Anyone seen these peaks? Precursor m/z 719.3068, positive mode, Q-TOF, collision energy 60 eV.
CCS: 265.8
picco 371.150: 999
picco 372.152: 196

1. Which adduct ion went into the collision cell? [2M+Na]+
2. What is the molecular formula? C20H20N4O2
3. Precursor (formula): C40H40N8NaO4+
